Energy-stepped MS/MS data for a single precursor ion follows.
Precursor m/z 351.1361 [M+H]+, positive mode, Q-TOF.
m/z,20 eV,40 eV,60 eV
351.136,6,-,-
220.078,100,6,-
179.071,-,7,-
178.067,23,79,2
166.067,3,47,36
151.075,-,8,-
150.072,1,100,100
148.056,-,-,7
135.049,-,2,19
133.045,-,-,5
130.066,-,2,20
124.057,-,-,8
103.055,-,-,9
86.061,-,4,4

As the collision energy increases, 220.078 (C12H11FNO2+) gives way to 150.072 (C9H9FN+) as the dominant ion.
FRAGMENTS	220.078 C12H11FNO2+; 178.067 C10H9FNO+; 166.067 C9H9FNO+; 150.072 C9H9FN+; 135.049 C8H6FN+
FORMULA	C17H19FN2O5
NAME	4-[3-(6-fluoro-2-oxo-1,2,3,4-tetrahydroquinolin-1-yl)propanoyl]morpholine-3-carboxylic acid
SMILES	O=C(O)C1COCCN1C(=O)CCN1C(=O)CCc2cc(F)ccc21
